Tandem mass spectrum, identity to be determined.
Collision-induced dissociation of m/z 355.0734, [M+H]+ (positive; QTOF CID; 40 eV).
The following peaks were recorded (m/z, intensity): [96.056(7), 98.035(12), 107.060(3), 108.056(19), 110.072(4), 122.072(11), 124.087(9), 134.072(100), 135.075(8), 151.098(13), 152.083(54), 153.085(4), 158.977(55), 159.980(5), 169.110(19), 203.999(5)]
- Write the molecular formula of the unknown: C15H16Cl2N4O2
- List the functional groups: amide, benzene ring, aryl chloride
- Structure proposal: O=C(Cc1cc(Cl)ccc1Cl)NCC1CCC(c2ncn[nH]2)O1
- Name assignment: 2-(2,5-dichlorophenyl)-N-{[(2R,5S)-5-(1H-1,2,4-triazol-5-yl)oxolan-2-yl]methyl}acetamide
